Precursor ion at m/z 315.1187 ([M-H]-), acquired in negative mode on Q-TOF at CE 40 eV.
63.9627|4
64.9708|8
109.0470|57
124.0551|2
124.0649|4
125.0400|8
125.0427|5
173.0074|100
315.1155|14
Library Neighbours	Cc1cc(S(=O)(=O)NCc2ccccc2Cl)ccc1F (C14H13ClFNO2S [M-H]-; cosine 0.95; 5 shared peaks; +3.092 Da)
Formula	C14H21FN2O3S
Smiles	Cc1ccc(F)cc1S(=O)(=O)NCC(C)N1CCOCC1
